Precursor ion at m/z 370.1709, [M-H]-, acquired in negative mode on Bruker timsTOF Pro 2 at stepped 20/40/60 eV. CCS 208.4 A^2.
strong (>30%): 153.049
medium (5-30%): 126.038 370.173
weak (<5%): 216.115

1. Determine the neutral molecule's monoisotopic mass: 371.1780
2. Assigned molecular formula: C19H25N5OS
3. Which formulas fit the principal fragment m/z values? 216.115 C12H14N3O-, 153.049 C7H9N2S-, 126.038 C6H8NS-
4. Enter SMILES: O=C(Nc1nc2c(s1)CCCC2)NC1CCC(Nc2ccccn2)CC1
